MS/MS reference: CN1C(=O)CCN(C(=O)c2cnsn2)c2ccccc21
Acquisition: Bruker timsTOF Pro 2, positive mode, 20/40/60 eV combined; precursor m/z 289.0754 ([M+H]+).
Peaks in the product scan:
above 30% of base peak	133.077 158.072 217.055 247.065 289.075
5-30%	112.981 159.092 235.065
